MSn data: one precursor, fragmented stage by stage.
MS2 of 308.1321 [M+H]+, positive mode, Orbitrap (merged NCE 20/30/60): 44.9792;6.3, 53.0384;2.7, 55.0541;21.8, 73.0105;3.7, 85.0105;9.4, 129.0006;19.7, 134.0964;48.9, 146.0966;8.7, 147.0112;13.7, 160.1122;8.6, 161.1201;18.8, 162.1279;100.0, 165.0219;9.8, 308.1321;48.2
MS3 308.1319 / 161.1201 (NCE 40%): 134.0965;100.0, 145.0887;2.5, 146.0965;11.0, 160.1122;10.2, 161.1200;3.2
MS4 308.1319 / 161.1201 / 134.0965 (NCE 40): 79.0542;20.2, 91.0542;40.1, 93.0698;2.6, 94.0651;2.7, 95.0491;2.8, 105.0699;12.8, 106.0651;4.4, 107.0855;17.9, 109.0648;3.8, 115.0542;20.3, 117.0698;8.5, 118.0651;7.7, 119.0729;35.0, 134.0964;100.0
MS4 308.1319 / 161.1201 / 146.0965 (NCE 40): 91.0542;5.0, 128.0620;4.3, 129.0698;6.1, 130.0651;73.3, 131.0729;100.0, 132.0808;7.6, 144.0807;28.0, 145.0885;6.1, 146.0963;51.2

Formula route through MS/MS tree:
C16H22NO3S+, minus C5H7O3S gives C11H15N+, minus C2H3 gives C9H12N+
C16H22NO3S+, minus C5H7O3S gives C11H15N+, minus CH3 gives C10H12N+
1. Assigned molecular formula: C16H21NO3S
2. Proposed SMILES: N1(C(=O)C2CCS(=O)(=O)C2)CCCc2c(C)cc(C)cc21
